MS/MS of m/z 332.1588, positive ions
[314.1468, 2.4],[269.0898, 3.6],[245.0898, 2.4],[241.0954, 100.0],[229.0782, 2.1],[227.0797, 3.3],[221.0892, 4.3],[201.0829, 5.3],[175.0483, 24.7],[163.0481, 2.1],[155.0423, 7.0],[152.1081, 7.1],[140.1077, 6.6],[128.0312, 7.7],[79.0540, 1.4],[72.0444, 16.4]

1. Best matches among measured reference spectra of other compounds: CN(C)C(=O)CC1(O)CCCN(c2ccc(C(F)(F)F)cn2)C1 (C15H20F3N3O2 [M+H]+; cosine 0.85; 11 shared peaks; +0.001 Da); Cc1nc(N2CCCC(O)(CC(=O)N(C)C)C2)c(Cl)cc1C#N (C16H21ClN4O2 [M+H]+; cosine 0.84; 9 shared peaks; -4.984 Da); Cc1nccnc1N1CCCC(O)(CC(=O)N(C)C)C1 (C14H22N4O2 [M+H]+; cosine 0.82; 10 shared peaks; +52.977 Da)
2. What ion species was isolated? [M+H]+
3. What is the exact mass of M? 331.1508
4. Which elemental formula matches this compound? C15H20F3N3O2
5. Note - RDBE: 6
6. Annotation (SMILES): CN(C)C(=O)CC1(O)CCCN(c2ncccc2C(F)(F)F)C1
7. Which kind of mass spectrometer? Bruker timsTOF Pro 2
8. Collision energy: 40 eV
9. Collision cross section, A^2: 165.6
